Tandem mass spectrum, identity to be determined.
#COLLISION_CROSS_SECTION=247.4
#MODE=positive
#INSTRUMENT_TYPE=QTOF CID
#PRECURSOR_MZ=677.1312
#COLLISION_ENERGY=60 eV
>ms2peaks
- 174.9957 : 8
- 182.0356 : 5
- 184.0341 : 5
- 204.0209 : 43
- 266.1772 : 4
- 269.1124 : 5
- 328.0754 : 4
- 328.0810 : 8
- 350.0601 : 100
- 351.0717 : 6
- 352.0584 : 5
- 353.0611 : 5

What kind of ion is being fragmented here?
[2M+Na]+
Monoisotopic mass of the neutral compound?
327.0711
Best-fit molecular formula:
C13H17N3O3S2
Translate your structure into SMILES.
CC1(CS(=O)(=O)NCc2noc(-c3cccs3)n2)CCC1
Q: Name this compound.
1-(1-methylcyclobutyl)-N-{[5-(thiophen-2-yl)-1,2,4-oxadiazol-3-yl]methyl}methanesulfonamide
